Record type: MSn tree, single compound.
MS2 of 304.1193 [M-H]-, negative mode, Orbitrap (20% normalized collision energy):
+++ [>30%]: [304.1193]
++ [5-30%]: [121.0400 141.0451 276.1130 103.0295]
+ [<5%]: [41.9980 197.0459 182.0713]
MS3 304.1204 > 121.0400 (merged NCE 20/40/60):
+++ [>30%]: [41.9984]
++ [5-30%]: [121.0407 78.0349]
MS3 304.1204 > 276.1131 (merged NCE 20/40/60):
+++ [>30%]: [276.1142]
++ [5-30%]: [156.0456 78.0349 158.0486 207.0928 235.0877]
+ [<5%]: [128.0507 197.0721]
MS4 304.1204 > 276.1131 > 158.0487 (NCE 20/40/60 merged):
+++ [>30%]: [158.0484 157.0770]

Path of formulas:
C17H14N5O- -(C11H9N3)-> C6H5N2O-
C17H14N5O- -(N2)-> C17H14N3O-
{"formula": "C17H15N5O", "name": "N'-[(4-methyl-1-phenyl-1H-pyrazol-3-yl)methylene]isonicotinohydrazide", "smiles": "Cc1cn(-c2ccccc2)nc1C=NNC(=O)c1ccncc1"}
